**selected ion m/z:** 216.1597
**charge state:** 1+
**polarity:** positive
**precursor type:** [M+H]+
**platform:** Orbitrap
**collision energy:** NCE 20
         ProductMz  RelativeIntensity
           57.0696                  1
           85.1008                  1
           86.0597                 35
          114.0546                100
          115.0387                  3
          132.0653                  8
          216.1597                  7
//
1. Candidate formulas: C11H21NO3 (+1.3 ppm)
2. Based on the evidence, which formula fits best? C11H21NO3
3. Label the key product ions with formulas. 132.0653 C5H10NO3+; 114.0546 C5H8NO2+; 86.0597 C4H8NO+
4. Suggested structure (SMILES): C(N)C(=O)CCC(=O)OCCCCCC
5. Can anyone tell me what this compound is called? Hexaminolevulinate
